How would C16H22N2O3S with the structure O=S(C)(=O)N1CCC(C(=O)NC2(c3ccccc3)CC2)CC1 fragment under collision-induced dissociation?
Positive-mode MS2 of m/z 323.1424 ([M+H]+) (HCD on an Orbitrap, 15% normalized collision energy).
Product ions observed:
134.0963:100[C9H12N+] 162.0583:17[C6H12NO2S+] 190.0533:7[C7H12NO3S+] 323.1420:2[C16H23N2O3S+]
